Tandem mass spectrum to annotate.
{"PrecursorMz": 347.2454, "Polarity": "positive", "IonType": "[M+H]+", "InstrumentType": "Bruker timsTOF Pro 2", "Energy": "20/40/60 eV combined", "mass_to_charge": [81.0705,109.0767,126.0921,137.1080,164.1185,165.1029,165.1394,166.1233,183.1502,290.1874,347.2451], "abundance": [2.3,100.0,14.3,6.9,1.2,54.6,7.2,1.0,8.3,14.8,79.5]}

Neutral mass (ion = [M+H]+): 347.2454 - 1.0073 = 346.2381 Da.
Searched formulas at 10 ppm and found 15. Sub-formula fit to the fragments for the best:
C16H31FN4O3 +0.3 ppm, 66%
C17H35N2O3P -1.2 ppm, 66%
C19H30N4O2 +3.6 ppm, 100%
C12H27FN10O +8.1 ppm, 93%
C19H30N4O2 was retained as the molecular formula: +3.6 ppm, RDBE 7, best fragment agreement.
Major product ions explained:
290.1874 C16H24N3O2+, loss of C3H7N
183.1502 C10H19N2O+, loss of C9H12N2O
165.1394 C10H17N2+, loss of C9H14N2O2
165.1029 C9H13N2O+, loss of C10H18N2O
137.1080 C8H13N2+, loss of C11H18N2O2
126.0921 C7H12NO+, loss of C12H19N3O
109.0767 C6H9N2+, loss of C13H22N2O2
Fragment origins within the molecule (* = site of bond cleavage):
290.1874 *C(=O)C1CCCC(NC(=O)C(C)Cc2c(C)n[nH]c2C)C1
183.1502 *NC1CCCC(C(=O)NC2CC2)C1
165.1029 *C(=O)C(C)Cc1c(C)n[nH]c1C
137.1080 *C(C)Cc1c(C)n[nH]c1C
Matched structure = N-cyclopropyl-3-[3-(3,5-dimethyl-1H-pyrazol-4-yl)-2-methylpropanamido]cyclohexane-1-carboxamide, C19H30N4O2, Cc1n[nH]c(C)c1CC(C)C(=O)NC1CCCC(C(=O)NC2CC2)C1
